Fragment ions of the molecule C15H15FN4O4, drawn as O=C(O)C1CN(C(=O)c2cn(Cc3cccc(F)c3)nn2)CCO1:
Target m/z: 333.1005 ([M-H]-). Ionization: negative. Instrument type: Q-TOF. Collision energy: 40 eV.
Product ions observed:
95.031 | 13 / 109.040 | 19 / 130.051 | 100 / 146.040 | 8 / 148.057 | 6 / 151.051 | 3 / 174.036 | 7
CCS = 175.1
